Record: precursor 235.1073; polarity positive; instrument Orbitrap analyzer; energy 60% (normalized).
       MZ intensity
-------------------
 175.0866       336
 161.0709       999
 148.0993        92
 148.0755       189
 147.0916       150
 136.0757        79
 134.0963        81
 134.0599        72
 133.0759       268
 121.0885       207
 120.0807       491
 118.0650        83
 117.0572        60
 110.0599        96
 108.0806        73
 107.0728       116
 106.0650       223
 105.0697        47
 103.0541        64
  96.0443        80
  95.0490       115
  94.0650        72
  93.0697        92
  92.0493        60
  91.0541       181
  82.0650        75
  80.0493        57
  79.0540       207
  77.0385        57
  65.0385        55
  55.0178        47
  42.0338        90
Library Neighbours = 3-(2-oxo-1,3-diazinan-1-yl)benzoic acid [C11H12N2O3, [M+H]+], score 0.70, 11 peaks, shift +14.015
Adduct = [M+H]+
Neutral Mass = 234.1004
Candidate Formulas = C12H14N2O3 (-1.8 ppm), C7H15ClN6O (+1.9 ppm), C7H14F4N2O2 (+3.8 ppm); 5 CHNOPSFCl formulas within 5 ppm
Formula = C12H14N2O3
Neutral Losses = C2H4O2 (acetic acid) to 175.0866
Smiles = Cc1nc2onc(C)c2c(C)c1CCC(=O)O
